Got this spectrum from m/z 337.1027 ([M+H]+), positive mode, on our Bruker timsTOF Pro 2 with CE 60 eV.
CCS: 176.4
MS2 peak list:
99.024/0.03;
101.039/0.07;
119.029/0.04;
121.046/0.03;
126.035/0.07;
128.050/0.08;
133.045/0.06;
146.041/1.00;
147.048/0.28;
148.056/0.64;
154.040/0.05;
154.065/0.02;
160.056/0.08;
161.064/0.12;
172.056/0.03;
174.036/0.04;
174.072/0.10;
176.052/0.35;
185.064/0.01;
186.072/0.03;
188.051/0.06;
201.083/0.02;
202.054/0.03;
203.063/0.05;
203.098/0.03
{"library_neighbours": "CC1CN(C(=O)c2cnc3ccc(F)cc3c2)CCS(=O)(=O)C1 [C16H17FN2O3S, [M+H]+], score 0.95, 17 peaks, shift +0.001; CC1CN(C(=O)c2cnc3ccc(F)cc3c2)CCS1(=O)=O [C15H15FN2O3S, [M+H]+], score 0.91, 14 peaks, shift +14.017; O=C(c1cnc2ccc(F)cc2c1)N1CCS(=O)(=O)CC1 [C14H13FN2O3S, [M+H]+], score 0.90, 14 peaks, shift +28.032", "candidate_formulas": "C11H20F3O6P (+1.4 ppm), C16H17FN2O3S (+3.1 ppm), C14H19F3N2S2 (+3.7 ppm); 94 CHNOPSFCl formulas within 10 ppm", "formula": "C16H17FN2O3S", "precursor_ion": "C16H18FN2O3S+", "smiles": "CC1CCN(C(=O)c2cnc3ccc(F)cc3c2)CCS1(=O)=O", "name": "4-(6-fluoroquinoline-3-carbonyl)-7-methyl-1lambda6,4-thiazepane-1,1-dione"}
